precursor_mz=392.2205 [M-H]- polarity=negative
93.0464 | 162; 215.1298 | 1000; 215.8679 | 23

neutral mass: 393.2277
formula: C21H27N7O
groups: urea, pyridine, pyrazole
smiles: Cn1cc2c(n1)CCCC2NC(=O)Nc1cc(C(C)(C)C)nn1-c1ccccn1
instrument: Bruker timsTOF Pro 2
collision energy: 40 eV
ccs: 219.8
